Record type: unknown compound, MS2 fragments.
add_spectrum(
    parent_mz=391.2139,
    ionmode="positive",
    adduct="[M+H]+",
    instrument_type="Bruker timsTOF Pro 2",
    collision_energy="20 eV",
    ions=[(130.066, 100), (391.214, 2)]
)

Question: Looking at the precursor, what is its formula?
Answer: C23H27N4O2+
Question: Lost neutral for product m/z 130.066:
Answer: C14H19N3O2
Question: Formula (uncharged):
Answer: C23H26N4O2
Question: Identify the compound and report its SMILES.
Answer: CCN(CC(=O)Nc1cccc(C(=O)NC2CC2)c1)Cc1ccc2[nH]ccc2c1
